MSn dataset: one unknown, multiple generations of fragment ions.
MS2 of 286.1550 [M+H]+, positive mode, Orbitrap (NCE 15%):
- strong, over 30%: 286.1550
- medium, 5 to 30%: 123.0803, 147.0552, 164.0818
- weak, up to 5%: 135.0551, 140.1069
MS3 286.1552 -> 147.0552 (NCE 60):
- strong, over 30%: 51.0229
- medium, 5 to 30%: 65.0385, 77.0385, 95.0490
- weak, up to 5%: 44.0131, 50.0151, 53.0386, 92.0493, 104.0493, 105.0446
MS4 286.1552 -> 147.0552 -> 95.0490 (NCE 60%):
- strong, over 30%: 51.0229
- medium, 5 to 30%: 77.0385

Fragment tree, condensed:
C16H20N3O2+ -(C8H13NO)-> C8H7N2O+ -(C2N2)-> C6H7O+
{"formula": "C16H19N3O2", "smiles": "C1CCCC12CC2C(=O)NCc1ccc2c(N)noc2c1"}
